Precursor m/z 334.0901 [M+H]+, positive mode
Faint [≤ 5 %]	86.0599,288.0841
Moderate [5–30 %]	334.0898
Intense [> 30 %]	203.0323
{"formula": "C14H14F3NO5", "name": "4-[4-(2,2,2-trifluoroethoxy)benzoyl]morpholine-2-carboxylic acid", "smiles": "O=C(O)C1CN(C(=O)c2ccc(OCC(F)(F)F)cc2)CCO1", "instrument": "Bruker timsTOF Pro 2", "collision_energy": "20 eV", "ccs": "171.2"}
